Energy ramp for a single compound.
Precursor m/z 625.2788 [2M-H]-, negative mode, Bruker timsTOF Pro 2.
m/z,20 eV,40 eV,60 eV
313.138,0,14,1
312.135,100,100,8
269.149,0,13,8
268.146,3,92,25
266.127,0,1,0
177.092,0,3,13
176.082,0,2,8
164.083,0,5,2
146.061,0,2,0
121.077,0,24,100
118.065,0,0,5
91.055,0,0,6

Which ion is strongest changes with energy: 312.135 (C17H18N3O3-) at the low end, 121.077 (C7H9N2-) at the high end.
- What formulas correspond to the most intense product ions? 312.135 C17H18N3O3-, 268.146 C16H18N3O-, 121.077 C7H9N2-
- Elemental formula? C17H19N3O3
- Name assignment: (2R)-2-[(3-ethyl-6-methylpyridazin-4-yl)formamido]-3-phenylpropanoic acid
- Which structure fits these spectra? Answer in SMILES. CCc1nnc(C)cc1C(=O)NC(Cc1ccccc1)C(=O)O
